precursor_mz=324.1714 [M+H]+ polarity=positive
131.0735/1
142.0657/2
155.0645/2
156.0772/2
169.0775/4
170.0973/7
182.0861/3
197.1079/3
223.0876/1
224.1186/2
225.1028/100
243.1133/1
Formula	C19H21N3O2
Smiles	C#CCC(CO)NC(=O)c1nn(-c2ccccc2C)c2c1CCC2
Instrument	Bruker timsTOF Pro 2
Collision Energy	40 eV
Ccs	182.3
